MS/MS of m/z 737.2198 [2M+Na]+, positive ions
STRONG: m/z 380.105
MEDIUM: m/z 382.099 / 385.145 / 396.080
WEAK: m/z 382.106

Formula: C18H19N3O3S
Precursor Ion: C36H38N6NaO6S2+
Rdbe: 11
Instrument: Bruker timsTOF Pro 2
Collision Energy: 20 eV
Ccs: 257.9
